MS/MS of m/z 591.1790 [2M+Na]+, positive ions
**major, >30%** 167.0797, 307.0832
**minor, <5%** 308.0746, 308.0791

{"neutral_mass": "284.0943", "formula": "C11H16N4O3S", "smiles": "CNC(=O)C1CN(C(=O)Nc2nc(C)cs2)CCO1", "instrument": "Bruker timsTOF Pro 2", "collision_energy": "20/40/60 eV combined", "ccs": "232.2"}
